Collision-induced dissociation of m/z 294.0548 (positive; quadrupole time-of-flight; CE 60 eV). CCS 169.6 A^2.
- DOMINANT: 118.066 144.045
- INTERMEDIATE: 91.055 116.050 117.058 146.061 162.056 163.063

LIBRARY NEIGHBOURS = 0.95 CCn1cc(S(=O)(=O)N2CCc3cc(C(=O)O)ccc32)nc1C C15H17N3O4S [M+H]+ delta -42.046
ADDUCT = [M+H]+
FORMULA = C12H11N3O4S
FRAGMENTS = 144.045 C9H6NO+, 118.066 C8H8N+, 91.055 C7H7+
SMILES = c1nc[nH]c1S(=O)(=O)N1CCc2cc(C(=O)O)ccc21
